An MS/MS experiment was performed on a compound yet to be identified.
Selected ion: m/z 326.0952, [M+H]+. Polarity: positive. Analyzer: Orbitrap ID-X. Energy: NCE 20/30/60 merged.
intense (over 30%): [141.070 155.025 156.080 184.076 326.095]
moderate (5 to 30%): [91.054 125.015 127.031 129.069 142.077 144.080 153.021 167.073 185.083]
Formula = C19H16ClNO2
Smiles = Cc1cc(OCC(=O)Nc2cccc3ccccc23)ccc1Cl
Name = 2-(4-chloro-3-methylphenoxy)-N-(1-naphthyl)acetamide
